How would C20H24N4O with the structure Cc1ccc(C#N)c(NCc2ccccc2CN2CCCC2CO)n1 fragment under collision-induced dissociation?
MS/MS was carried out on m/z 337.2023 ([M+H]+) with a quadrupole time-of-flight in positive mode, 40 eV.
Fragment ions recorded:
77.0388 4 C6H5+
90.0340 4 C6H4N+
91.0545 14 C7H7+
102.0917 5 C5H12NO+
103.0547 16 C8H7+
105.0702 100 C8H9+
117.0451 63 C7H5N2+
119.0610 5 C7H7N2+
144.0562 38 C8H6N3+
204.1390 18 C13H18NO+
209.1076 4 C14H13N2+
219.0917 13 C15H11N2+
234.1029 35 C15H12N3+
236.1189 97 C15H14N3+
Ion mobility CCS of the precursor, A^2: 176.6
